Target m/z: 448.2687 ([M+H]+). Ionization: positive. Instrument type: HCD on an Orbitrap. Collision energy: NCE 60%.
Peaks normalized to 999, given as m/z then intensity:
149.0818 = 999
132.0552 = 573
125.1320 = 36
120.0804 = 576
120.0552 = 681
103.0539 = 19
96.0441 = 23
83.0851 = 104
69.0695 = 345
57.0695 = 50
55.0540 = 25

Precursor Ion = C26H34N5O2+
Formula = C26H33N5O2
Groups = amide, benzene ring, pyridine
Smiles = c1(CNC(=O)C(Cc2ccccc2)NC(=O)C2CCC(C(C)C)CC2)nnc2ccccn12
